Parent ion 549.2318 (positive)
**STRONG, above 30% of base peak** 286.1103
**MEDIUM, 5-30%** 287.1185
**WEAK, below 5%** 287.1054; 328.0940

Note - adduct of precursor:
[2M+Na]+
What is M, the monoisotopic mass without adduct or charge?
263.1205
Which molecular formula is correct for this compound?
C12H17N5S
What's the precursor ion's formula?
C24H34N10NaS2+
Assigned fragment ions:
286.1103 C12H17N5NaS+
Detected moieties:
thioether
What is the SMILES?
CCC(CC)Sc1nnc(-c2cnccn2)n1C
Instrument:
Bruker timsTOF Pro 2
Which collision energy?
20 eV
Collision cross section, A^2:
238.7
